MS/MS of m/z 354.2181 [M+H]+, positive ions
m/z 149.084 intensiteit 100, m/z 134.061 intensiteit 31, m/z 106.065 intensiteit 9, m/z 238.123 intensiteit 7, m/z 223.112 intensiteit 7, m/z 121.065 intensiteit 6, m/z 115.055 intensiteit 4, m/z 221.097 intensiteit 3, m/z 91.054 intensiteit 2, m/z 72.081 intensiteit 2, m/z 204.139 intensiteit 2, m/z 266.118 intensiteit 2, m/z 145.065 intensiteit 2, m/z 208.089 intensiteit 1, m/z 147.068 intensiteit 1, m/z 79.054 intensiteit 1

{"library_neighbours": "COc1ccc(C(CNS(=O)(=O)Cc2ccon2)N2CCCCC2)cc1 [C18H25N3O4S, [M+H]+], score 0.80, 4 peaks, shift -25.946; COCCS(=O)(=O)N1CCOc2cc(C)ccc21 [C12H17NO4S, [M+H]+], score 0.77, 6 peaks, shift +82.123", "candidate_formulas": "C21H27N3O2 (+1.4 ppm), C11H28FN9OS (-3.8 ppm), C16H27F4N3O (+5.1 ppm), C17H23N9 (+9.0 ppm); 32 CHNOPSFCl formulas within 10 ppm", "formula": "C21H27N3O2", "fragments": "149.084 C9H11NO+, 134.061 C8H8NO+, 106.065 C7H8N+", "smiles": "COc1ccc(C(CNC(C(N)=O)c2ccccc2)N2CCCC2)cc1", "instrument": "Bruker timsTOF Pro 2", "collision_energy": "40 eV", "ccs": "188.9"}
